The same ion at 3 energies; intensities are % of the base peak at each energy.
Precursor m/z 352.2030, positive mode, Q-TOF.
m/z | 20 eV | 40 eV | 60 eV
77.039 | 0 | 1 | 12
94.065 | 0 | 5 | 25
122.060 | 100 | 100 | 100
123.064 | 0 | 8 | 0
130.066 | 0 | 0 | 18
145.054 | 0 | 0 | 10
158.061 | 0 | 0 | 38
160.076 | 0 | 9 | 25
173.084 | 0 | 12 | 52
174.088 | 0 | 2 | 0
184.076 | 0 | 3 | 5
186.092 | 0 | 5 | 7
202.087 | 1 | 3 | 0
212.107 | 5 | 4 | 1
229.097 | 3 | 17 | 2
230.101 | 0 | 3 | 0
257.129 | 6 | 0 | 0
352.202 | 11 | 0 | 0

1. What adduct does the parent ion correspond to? [M+H]+
2. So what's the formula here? C21H25N3O2
3. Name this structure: 3-[1-(1,3-dimethyl-1H-pyrrole-2-carbonyl)piperidin-4-yl]-5-methoxy-1H-indole
4. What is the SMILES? COc1ccc2[nH]cc(C3CCN(C(=O)c4c(C)ccn4C)CC3)c2c1
